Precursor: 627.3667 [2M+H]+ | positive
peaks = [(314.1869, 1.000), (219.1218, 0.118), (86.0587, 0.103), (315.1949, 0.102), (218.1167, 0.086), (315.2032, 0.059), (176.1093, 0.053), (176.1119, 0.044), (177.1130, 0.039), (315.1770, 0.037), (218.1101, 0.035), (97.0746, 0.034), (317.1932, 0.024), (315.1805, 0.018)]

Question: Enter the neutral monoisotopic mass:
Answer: 313.1790
Question: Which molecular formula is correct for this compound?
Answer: C18H23N3O2
Question: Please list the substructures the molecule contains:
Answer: amide, benzene ring, morpholine, pyrazole
Question: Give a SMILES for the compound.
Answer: Cc1ccccc1CC(=O)N1CCOCC1c1c(C)n[nH]c1C
Question: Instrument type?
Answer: Bruker timsTOF Pro 2
Question: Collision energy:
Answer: 40 eV
Question: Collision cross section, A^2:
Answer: 245.7
